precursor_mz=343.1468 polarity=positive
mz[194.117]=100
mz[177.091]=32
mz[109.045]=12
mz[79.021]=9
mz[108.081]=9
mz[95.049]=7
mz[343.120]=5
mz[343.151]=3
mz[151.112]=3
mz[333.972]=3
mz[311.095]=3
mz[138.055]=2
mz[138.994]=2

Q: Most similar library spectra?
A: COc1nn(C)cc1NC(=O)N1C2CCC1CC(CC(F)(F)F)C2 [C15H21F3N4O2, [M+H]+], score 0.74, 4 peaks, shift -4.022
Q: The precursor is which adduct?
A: [M+H]+
Q: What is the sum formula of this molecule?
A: C19H22N2O2S
Q: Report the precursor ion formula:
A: C19H23N2O2S+
Q: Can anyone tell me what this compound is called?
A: 3-butoxy-N-[(4-methylphenyl)carbamothioyl]benzamide
Q: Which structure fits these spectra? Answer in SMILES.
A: CCCCOc1cccc(C(=O)NC(=S)Nc2ccc(C)cc2)c1
Q: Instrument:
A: Orbitrap ID-X
Q: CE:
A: NCE 20
